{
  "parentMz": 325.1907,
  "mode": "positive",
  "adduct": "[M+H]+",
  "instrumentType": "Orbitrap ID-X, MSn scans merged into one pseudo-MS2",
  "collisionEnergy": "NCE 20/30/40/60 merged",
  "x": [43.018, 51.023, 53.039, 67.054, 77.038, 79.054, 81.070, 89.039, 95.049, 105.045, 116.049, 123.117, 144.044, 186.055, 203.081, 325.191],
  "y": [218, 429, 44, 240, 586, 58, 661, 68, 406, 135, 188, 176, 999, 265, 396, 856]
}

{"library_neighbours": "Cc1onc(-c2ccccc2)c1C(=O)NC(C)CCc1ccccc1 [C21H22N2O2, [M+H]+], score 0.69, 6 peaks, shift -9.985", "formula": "C20H24N2O2", "precursor_ion": "C20H25N2O2+", "smiles": "Cc1onc(-c2ccccc2)c1C(=O)NC(C)C1CC2CCC1C2"}
